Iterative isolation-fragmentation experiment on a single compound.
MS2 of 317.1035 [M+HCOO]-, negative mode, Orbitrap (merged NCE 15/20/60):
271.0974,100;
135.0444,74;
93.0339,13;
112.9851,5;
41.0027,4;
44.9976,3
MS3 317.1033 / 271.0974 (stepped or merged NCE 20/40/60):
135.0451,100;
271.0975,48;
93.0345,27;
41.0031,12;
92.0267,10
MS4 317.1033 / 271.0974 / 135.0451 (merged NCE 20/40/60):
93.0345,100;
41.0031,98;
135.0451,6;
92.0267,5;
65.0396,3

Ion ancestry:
C17H17O6-, minus CH2O2 gives C16H15O4-, minus C8H8O2 gives C8H7O2-
{"formula": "C16H16O4", "np_class": "Shikimates and Phenylpropanoids > Flavonoids > Chalcones", "smiles": "COc1cc(O)ccc1CCC(=O)c1ccc(O)cc1", "name": "Loureirin C", "main_genus": "Dracaena"}
